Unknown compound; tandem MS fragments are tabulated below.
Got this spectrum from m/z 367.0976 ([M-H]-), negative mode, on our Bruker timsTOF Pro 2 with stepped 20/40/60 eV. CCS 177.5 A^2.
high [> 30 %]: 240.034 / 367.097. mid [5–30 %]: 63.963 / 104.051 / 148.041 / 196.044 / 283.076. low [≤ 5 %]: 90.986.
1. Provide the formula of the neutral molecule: C16H20N2O6S
2. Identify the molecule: 2-{4-[4-(1,1-dioxo-1lambda6,2-thiazolidin-2-yl)benzoyl]morpholin-2-yl}acetic acid
3. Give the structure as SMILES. O=C(O)CC1CN(C(=O)c2ccc(N3CCCS3(=O)=O)cc2)CCO1
